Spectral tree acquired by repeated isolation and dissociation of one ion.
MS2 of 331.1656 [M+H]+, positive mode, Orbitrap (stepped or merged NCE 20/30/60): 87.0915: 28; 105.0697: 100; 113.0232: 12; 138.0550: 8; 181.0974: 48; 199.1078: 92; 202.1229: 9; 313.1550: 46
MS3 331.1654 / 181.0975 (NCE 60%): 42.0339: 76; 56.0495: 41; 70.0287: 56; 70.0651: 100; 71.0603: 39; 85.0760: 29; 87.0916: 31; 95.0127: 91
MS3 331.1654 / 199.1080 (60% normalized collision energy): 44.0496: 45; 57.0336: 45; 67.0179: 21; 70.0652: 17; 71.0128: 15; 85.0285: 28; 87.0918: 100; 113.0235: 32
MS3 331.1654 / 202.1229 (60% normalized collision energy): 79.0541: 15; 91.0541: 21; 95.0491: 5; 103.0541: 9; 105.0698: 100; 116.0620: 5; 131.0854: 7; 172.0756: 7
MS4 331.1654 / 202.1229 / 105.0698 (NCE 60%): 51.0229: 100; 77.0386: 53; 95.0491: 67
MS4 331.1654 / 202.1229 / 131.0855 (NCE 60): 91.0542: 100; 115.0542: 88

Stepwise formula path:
C18H23N2O4+, minus C9H10O2 gives C9H13N2O2+
C18H23N2O4+, minus C9H8O gives C9H15N2O3+
C18H23N2O4+, minus C5H7NO3 gives C13H16NO+, minus C5H7NO gives C8H9+
Suggest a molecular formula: C18H22N2O4
Enter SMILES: Cc1ccc(CC(=O)N2CCN(C(=O)C3CC3C(=O)O)CC2)cc1
